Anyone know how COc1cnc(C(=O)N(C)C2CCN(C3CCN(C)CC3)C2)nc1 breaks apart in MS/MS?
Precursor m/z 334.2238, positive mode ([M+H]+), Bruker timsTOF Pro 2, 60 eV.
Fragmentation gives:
**Tall (over 30%)** 98.0970 [C6H12N+]
**Medium (5 to 30%)** 70.0654 [C4H8N+]	83.0734 [C5H9N+]	96.0814 [C6H10N+]	109.0411 [C5H5N2O+]
**Short (up to 5%)** 82.0658 [C5H8N+]	137.0357 [C6H5N2O2+]
Ion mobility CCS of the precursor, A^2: 181.6
